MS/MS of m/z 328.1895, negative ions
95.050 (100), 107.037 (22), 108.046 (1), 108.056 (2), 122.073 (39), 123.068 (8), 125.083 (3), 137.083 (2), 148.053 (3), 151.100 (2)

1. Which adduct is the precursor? [M-H]-
2. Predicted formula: C16H23N7O
3. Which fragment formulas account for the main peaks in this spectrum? 123.068 C5H7N4-, 122.073 C6H8N3-, 107.037 C4H3N4-
4. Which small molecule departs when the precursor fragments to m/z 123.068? C11H15N3O
5. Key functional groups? amide; tertiary amine; pyrazole
6. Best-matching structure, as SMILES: CCn1nc(NC(=O)C2Cn3c(C)nnc3CN2C)cc1C1CC1
7. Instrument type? Bruker timsTOF Pro 2
8. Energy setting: 60 eV
9. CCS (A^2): 187.4
